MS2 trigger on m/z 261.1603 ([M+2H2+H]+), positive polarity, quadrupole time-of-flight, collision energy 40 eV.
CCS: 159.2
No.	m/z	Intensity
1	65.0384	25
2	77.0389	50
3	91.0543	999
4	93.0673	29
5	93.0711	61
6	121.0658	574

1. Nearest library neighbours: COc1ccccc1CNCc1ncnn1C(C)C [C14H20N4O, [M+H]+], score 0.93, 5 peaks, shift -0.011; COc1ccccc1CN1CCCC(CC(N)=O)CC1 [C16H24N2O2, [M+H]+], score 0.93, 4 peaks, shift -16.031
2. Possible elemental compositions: C7H18ClFN6O (+1.0 ppm), C15H16N2O2 (+2.1 ppm), C7H21ClN6S (-7.7 ppm), C8H13FN8O (+8.2 ppm); 19 CHNOPSFCl formulas within 10 ppm
3. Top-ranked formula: C15H16N2O2
4. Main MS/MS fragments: 121.0658 C8H9O+; 93.0711 C7H9+; 91.0543 C7H7+; 77.0389 C6H5+
5. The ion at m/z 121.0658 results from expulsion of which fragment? C7H12N2O
6. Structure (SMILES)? COc1ccc(CC(=O)Nc2cc(C)ccn2)cc1
